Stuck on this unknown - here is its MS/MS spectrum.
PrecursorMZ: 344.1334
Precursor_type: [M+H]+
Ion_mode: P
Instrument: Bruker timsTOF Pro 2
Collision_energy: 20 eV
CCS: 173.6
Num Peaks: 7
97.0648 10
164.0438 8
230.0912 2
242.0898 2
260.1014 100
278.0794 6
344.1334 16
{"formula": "C14H16F3N5O2", "smiles": "Cc1noc(C(Nc2nccc(C(F)(F)F)n2)C2CCOCC2)n1"}
